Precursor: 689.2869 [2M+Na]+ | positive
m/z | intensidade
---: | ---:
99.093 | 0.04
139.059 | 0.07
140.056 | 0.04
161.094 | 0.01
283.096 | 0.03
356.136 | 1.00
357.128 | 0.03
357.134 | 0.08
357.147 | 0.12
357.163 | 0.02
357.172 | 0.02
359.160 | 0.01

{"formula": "C17H20FN3O3", "smiles": "O=C(c1cc(N2CCNC2=O)ccc1F)N1CCC2OCCC2C1", "instrument": "Bruker timsTOF Pro 2", "collision_energy": "60 eV", "ccs": "259.4"}
